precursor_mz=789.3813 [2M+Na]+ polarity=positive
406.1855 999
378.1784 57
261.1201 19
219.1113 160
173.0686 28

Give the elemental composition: C20H25N5O3
Give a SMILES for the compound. c1(Cn2cc(C(=O)N3CCCC(C(=O)N4CCOCC4)C3)nn2)ccccc1
Instrument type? Bruker timsTOF Pro 2
Energy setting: 60 eV
CCS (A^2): 274.1
